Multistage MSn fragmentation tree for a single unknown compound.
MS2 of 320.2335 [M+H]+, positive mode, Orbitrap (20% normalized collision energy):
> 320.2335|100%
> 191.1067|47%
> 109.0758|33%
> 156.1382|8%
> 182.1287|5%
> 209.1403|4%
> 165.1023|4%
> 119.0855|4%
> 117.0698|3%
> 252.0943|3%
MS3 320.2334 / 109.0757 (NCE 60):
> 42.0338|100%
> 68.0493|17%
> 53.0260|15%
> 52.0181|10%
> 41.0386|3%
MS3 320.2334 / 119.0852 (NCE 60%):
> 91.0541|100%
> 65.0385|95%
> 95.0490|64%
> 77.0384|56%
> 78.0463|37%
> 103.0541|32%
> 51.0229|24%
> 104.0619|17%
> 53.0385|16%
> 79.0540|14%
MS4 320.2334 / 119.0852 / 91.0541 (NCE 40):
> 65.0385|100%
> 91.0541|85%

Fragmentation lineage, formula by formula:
C18H30N3O2+, minus C12H21NO2 gives C6H9N2+
C18H30N3O2+, minus C9H19N3O2 gives C9H11+, minus C2H4 gives C7H7+
Composition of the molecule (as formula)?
C18H29N3O2
Assigned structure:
Cc1n[nH]c(C)c1CC(C)C(=O)NC1CCCC12CCOCC2
